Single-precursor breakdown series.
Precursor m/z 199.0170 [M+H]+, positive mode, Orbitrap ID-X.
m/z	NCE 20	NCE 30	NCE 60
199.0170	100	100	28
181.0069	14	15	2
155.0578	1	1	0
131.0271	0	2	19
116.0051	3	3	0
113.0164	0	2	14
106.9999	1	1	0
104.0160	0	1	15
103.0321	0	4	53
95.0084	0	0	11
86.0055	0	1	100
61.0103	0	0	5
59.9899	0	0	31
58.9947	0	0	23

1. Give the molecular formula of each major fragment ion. 181.0069 C7H5N2O2S+, 113.0164 C4H5N2S+, 58.9947 C2H3S+
2. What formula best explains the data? C7H6N2O3S
3. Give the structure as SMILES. O=C(O)c1cnc2n(c1=O)CCS2
